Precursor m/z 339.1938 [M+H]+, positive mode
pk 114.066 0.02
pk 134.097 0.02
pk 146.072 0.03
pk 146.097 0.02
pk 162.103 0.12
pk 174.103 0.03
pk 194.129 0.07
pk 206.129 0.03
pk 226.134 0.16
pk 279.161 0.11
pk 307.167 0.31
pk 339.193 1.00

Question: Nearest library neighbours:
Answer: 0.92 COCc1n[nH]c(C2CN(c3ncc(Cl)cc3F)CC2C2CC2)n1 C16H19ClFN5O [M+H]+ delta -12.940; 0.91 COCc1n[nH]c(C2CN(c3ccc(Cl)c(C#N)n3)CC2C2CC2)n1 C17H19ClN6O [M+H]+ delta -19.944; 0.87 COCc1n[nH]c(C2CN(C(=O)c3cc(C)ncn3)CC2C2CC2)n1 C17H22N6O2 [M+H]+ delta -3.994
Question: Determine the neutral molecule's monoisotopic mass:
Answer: 338.1855
Question: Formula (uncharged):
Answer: C18H22N6O
Question: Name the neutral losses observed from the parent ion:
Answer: CH4O (methanol) to 307.167
Question: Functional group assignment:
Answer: methoxy, nitrile, pyridine, pyrrolidine
Question: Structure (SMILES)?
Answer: C(OC)c1n[nH]c(C2CN(c3nc(C#N)ccc3C)CC2C2CC2)n1
Question: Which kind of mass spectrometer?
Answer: Bruker timsTOF Pro 2
Question: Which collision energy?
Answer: 20 eV
Question: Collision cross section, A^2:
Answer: 178.5
